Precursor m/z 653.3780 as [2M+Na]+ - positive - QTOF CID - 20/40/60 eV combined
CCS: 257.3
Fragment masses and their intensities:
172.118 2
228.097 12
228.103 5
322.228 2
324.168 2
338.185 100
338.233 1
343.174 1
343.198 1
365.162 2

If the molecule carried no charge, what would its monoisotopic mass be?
315.1947
Suggest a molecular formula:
C18H25N3O2
Which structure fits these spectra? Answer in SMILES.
CCOc1ccc(NC(=O)C(C)Cn2nc(C)c(C)c2C)cc1
